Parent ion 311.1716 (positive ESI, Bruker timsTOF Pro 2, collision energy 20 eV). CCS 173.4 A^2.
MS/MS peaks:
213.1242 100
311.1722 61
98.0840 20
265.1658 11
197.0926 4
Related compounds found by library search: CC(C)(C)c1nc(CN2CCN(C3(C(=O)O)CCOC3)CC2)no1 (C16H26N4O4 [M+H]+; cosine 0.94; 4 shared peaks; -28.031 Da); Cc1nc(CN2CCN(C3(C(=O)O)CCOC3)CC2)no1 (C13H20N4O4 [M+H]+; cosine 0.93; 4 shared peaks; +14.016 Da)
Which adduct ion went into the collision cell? [M+H]+
What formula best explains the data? C14H22N4O4
Elemental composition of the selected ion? C14H23N4O4+
Assigned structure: CCc1nc(CN2CCN(C3(C(=O)O)CCOC3)CC2)no1
